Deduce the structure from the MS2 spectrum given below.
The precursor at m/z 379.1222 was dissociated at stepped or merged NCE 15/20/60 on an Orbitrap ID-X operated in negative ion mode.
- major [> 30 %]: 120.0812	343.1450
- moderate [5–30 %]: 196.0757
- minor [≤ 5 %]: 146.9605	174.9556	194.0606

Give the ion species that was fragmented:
[M+Cl]-
MolecularFormula:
C22H20N2O2
Output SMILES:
Cc1cccc(C)c1NC(=O)c1ccccc1NC(=O)c1ccccc1
Substance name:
2-benzamido-N-(2,6-dimethylphenyl)benzamide
